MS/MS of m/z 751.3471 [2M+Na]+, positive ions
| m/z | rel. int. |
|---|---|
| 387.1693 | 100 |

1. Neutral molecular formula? C22H24N2O3
2. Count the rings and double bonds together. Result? 12
3. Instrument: Bruker timsTOF Pro 2
4. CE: 20 eV
5. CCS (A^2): 263.4
